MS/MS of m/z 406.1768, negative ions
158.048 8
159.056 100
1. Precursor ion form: [M-H]-
2. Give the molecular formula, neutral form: C23H25N3O4
3. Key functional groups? amide; benzene ring; pyrimidine
4. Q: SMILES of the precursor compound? CCOc1cc2c(cc1NC(=O)CCn1cnc3c(C)cccc3c1=O)OC(C)C2
5. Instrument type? Bruker timsTOF Pro 2
6. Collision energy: 60 eV
7. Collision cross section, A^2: 204.3
